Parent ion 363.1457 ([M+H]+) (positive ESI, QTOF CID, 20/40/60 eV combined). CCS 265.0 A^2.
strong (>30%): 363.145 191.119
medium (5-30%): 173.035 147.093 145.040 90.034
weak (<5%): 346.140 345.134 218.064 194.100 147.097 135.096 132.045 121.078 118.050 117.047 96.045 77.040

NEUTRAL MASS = 362.1379
FORMULA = C20H18N4O3
SMILES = O=C(Nc1cccc(N2CCCCC2=O)c1)c1n[nH]c2ccccc2c1=O
NAME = 4-oxo-N-[3-(2-oxopiperidin-1-yl)phenyl]-1,4-dihydrocinnoline-3-carboxamide
